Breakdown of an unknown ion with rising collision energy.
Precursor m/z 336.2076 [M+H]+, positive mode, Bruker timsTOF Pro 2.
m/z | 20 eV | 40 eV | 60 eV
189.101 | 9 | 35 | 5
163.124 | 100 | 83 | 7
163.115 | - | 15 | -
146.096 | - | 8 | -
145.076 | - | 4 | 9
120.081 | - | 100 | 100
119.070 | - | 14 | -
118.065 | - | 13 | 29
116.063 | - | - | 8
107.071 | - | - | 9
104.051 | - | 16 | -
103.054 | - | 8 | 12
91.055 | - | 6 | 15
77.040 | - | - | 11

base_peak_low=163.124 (C10H15N2+); base_peak_high=120.081 (C8H10N+)
What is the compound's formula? C21H25N3O. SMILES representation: O=C(NCC1(c2ccccc2)CC1)N1CCN(c2ccccc2)CC1.
